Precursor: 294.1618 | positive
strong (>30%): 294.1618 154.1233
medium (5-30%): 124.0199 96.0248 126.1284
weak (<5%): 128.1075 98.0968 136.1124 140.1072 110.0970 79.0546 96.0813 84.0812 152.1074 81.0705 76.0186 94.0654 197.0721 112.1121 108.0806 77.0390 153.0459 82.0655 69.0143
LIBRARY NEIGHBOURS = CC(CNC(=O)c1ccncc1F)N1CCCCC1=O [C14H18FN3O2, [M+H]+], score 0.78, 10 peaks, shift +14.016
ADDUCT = [M+H]+
FORMULA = C15H20FN3O2
SMILES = O=C(NCC1CN2CCCCC2CO1)c1ccncc1F
NAME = 3-fluoro-N-({octahydropyrido[2,1-c][1,4]oxazin-3-yl}methyl)pyridine-4-carboxamide
INSTRUMENT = Bruker timsTOF Pro 2
COLLISION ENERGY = stepped 20/40/60 eV
CCS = 171.6
